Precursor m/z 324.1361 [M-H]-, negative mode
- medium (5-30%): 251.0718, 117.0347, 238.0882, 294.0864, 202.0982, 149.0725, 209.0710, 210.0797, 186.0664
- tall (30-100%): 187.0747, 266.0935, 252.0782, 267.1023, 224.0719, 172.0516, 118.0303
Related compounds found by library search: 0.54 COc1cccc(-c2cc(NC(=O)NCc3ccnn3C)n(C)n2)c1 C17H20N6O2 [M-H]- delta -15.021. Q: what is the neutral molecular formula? C18H19N3O3. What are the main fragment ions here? 266.0935 C15H12N3O2-; 172.0516 C9H6N3O-; 118.0303 C7H4NO-. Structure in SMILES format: COc1ccc(-c2cc(N(C)C(=O)c3cc(C)oc3C)n[nH]2)cc1. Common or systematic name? N-[5-(4-methoxyphenyl)-1H-pyrazol-3-yl]-N,2,5-trimethylfuran-3-carboxamide. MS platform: Bruker timsTOF Pro 2. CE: 40 eV. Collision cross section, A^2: 184.4.
